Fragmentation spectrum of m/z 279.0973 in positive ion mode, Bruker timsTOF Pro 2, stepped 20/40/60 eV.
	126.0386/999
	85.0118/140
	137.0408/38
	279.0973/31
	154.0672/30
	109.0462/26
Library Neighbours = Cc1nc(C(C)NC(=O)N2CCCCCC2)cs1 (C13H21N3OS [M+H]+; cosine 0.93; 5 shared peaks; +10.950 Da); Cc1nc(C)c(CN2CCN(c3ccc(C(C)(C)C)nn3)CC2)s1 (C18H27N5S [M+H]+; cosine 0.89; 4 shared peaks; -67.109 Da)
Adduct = [M+H]+
Candidate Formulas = C14H15FN2OS (+4.0 ppm), C8H17F3N2O3S (-4.2 ppm), C11H19FN2OS2 (-8.1 ppm); 33 CHNOPSFCl formulas within 10 ppm
Formula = C14H15FN2OS
Fragments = 154.0672 C8H9FNO+, 137.0408 C8H6FO+
Diagnostic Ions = 109.0462 = fluorobenzyl
Smiles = c1(C(C)NC(=O)c2cc(C)ccc2F)csc(C)n1
